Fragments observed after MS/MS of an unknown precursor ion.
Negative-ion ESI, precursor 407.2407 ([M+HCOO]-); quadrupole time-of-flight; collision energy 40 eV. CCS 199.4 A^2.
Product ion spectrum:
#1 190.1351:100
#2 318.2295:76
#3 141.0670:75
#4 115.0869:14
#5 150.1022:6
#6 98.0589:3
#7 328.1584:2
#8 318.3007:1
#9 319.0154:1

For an [M+HCOO]- ion, the uncharged species has mass 407.2407 - 44.9982 = 362.2425 Da.
My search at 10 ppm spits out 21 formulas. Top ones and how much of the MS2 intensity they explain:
C18H30N6O2 -1.5 ppm, 98%
C19H39O2PS +4.6 ppm, 90%
C16H29F3N6 +5.3 ppm, 71%
C18H35FN2O2S +6.0 ppm, 98%
C21H34N2OS +9.1 ppm, 98%
Candidate C18H30N6O2 preferred (-1.5 ppm, RDBE 7); candidates such as C21H34N2OS achieve the same coverage only with more heteroatom kinds.
Fragment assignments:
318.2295 C17H28N5O-, loss of C2H3NO3
190.1351 C11H16N3-, loss of C8H15N3O4
150.1022 C8H12N3-, loss of C11H19N3O4
141.0670 C6H9N2O2-, loss of C13H22N4O2
115.0869 C5H11N2O-, loss of C14H20N4O3
Annotated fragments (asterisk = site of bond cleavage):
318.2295 *NC(CCC)C(=O)N1CCCC(c2nnc3n2CCCCC3)C1
150.1022 *C(*)c1nnc2n1CCCCC2
141.0670 *C(=O)C(CCC)NC(N)=O
115.0869 *C(CCC)NC(N)=O
Identification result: [(2R)-1-oxo-1-(3-{5H,6H,7H,8H,9H-[1,2,4]triazolo[4,3-a]azepin-3-yl}piperidin-1-yl)pentan-2-yl]urea (C18H30N6O2) with SMILES CCCC(NC(N)=O)C(=O)N1CCCC(c2nnc3n2CCCCC3)C1.
